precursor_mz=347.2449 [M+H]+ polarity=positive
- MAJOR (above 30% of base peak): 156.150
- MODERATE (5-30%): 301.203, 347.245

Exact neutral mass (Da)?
346.2369
Possible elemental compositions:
C12H30N10S (+0.2 ppm), C19H30N4O2 (+2.2 ppm), C17H35N2O3P (-2.6 ppm), C14H28F2N8 (-8.3 ppm), C15H26N10 (+9.9 ppm); 18 CHNOPSFCl formulas within 10 ppm
From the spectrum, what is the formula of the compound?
C19H30N4O2
Name:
N-{[2-(ethoxymethyl)phenyl]methyl}-4-(pyrrolidin-3-yl)piperazine-1-carboxamide
Putative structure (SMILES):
CCOCc1ccccc1CNC(=O)N1CCN(C2CCNC2)CC1
Instrument:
Bruker timsTOF Pro 2
CE:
20 eV
CCS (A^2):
172.1
